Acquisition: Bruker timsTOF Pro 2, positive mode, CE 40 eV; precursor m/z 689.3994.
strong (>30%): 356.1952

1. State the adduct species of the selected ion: [2M+Na]+
2. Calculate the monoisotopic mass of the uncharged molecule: 333.2052
3. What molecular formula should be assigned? C18H27N3O3
4. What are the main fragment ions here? 356.1952 C18H27N3NaO3+
